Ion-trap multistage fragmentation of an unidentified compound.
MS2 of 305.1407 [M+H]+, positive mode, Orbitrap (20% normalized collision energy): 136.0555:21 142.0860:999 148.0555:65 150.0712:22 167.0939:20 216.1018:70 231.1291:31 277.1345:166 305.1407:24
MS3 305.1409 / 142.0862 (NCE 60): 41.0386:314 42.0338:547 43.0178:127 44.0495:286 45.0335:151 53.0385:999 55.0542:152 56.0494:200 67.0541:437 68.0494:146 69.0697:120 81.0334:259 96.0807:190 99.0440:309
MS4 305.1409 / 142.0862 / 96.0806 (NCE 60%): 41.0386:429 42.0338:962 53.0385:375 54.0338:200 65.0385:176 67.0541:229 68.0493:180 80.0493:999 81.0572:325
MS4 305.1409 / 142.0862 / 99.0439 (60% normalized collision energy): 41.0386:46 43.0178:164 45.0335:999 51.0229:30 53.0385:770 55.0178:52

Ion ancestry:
C15H18FN4O2+, minus C8H6FN3 gives C7H12NO2+, minus CH2O2 gives C6H10N+
C15H18FN4O2+, minus C8H6FN3 gives C7H12NO2+, minus C2H5N gives C5H7O2+
1. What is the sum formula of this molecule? C15H17FN4O2
2. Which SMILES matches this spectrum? O=C(O)C1CCN(Cc2cnnn2-c2ccccc2F)CC1
